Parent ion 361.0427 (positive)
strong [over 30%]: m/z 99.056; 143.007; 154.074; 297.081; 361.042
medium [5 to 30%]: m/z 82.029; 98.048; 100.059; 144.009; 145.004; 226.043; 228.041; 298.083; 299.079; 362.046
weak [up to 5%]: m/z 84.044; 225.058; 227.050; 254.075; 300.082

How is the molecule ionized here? [M+H]+. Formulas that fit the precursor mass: C10H15F2N2O6PS (-0.6 ppm), C14H14ClFN2O4S (+2.1 ppm), C13H17N2O4PS2 (-3.6 ppm), C8H15F3O10S (+4.5 ppm), C7H14ClF4N4O4P (-6.4 ppm); 168 CHNOPSFCl formulas within 10 ppm. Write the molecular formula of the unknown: C14H14ClFN2O4S. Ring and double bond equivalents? 8. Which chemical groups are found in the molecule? amide; sulfone; benzene ring; aryl fluoride; aryl chloride. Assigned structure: Cc1cc(NC(=O)C(C)S(=O)(=O)Cc2c(F)cccc2Cl)on1. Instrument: Bruker timsTOF Pro 2. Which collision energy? 20 eV. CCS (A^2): 178.3.
